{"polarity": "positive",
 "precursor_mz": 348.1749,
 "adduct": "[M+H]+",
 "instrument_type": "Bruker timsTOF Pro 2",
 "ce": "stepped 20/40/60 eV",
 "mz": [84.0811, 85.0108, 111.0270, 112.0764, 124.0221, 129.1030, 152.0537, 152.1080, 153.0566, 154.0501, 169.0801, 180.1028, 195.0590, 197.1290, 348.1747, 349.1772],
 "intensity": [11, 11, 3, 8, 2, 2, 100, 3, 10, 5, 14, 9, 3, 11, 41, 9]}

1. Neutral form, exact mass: 347.1667
2. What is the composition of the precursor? C18H26N3O2S+
3. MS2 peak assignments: 197.1290 C10H17N2O2+; 180.1028 C10H14NO2+; 169.0801 C8H13N2S+; 152.0537 C8H10NS+; 84.0811 C5H10N+
4. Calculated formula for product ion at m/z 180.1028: C10H14NO2+
5. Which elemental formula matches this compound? C18H25N3O2S
6. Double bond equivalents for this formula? 8
7. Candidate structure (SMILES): CC(NC(=O)C1CCCN(C(=O)C2CC2)C1)c1csc(C2CC2)n1
